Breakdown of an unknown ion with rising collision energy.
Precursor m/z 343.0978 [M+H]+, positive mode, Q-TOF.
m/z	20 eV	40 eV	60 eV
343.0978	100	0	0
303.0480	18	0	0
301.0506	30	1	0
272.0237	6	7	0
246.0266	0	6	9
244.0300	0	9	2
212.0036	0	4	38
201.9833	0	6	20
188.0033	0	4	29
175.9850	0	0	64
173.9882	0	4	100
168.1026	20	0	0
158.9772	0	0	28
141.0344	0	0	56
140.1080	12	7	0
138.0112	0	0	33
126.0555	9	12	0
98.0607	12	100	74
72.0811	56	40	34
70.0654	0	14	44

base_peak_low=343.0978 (C16H21Cl2N2O2+); base_peak_high=173.9882 (C7H6Cl2N+)
Major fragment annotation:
301.0506 C13H15Cl2N2O2+, 212.0036 C10H8Cl2N+, 201.9833 C8H6Cl2NO+, 188.0033 C8H8Cl2N+, 173.9882 C7H6Cl2N+, 168.1026 C9H14NO2+, 158.9772 C7H5Cl2+, 140.1080 C8H14NO+
Elemental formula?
C16H20Cl2N2O2
Candidate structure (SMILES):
Cc1c(Cl)cc(NC(=O)C2CCC(=O)N(C(C)C)C2)cc1Cl
So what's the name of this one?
N-(3,5-dichloro-4-methylphenyl)-6-oxo-1-(propan-2-yl)piperidine-3-carboxamide
